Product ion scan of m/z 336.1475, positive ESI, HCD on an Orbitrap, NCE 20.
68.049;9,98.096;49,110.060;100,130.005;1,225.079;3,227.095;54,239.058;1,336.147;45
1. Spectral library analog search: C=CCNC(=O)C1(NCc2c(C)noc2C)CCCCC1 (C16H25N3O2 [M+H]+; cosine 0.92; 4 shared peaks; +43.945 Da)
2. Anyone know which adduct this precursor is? [M+H]+
3. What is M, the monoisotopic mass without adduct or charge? 335.1401
4. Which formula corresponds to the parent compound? C17H22ClN3O2
5. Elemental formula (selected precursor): C17H23ClN3O2+
6. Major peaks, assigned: 227.095 C11H16ClN2O+; 110.060 C6H8NO+; 98.096 C6H12N+
7. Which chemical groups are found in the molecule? tertiary amine, pyridine, piperidine, aryl chloride
8. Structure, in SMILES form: Cc1noc(C)c1CN1CCC(COc2ccncc2Cl)CC1
